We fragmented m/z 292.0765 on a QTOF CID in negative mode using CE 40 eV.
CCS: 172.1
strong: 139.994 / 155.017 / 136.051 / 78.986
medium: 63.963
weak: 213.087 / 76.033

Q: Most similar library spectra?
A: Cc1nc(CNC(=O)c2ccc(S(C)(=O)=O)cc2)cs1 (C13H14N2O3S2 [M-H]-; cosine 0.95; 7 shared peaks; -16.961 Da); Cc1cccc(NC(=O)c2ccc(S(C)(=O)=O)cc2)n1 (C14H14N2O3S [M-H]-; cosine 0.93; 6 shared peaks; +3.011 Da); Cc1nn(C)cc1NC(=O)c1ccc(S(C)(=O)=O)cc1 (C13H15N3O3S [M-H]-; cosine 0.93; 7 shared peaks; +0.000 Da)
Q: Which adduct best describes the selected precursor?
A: [M-H]-
Q: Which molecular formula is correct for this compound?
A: C13H15N3O3S
Q: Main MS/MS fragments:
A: 155.017 C7H7O2S-; 136.051 C6H6N3O-; 78.986 CH3O2S-
Q: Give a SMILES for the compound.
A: Cc1n[nH]c(C)c1NC(=O)c1ccc(S(C)(=O)=O)cc1
